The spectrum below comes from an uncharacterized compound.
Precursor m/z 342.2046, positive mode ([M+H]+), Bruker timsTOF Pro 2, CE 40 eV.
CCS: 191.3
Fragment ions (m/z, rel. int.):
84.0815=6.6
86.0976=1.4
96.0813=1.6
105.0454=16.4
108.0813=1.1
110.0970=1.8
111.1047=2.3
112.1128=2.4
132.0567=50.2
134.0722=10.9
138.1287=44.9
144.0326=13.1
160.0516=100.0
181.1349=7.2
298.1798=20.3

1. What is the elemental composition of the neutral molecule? C17H23N7O
2. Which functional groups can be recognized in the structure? amide; tertiary amine; aniline nitrogen; benzene ring; piperidine
3. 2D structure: N1(C2CC(NC(=O)c3cccc(-n4nnnc4N)c3)C2)CCCCC1
